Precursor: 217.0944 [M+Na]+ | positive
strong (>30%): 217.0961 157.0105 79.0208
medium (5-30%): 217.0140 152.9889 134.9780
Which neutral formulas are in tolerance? C10H14N2O2 (-1.8 ppm), C5H15ClN6 (+2.6 ppm). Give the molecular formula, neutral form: C10H14N2O2. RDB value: 5. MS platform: Orbitrap ID-X. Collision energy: NCE 20%.
